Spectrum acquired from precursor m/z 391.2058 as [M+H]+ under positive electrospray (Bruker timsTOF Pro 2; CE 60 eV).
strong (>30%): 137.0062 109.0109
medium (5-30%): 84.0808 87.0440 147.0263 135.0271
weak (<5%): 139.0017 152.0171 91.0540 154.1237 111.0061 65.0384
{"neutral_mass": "390.1977", "precursor_ion": "C21H31N2O3S+", "fragments": "152.0171 C7H6NOS+; 147.0263 C9H7S+; 137.0062 C7H5OS+; 135.0271 C8H7S+; 109.0109 C6H5S+; 84.0808 C5H10N+", "diagnostic_ions": "84.0808 = tetrahydropyridinium (piperidine type)", "formula": "C21H30N2O3S", "groups": "amide; thioether; benzene ring; piperidine", "smiles": "CC(C)C(=O)N1CCC(NC(=O)c2ccccc2SCC2CCCO2)CC1"}
